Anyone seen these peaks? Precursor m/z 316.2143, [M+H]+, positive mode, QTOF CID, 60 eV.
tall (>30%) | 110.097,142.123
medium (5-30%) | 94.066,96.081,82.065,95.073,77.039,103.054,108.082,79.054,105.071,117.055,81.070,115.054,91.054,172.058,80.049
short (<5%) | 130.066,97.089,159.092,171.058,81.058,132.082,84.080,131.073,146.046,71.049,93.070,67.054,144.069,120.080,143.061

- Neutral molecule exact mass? 315.2059
- Major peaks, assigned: 142.123 C8H16NO+, 110.097 C7H12N+, 96.081 C6H10N+, 94.066 C6H8N+, 82.065 C5H8N+
- Which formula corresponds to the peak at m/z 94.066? C6H8N+
- Formula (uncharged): C17H25N5O
- Rings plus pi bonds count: 8
- Present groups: methoxy, tertiary amine, benzene ring, piperidine
- Give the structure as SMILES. Cc1cccc(C)c1-n1nnnc1CN1CCCC(COC)C1
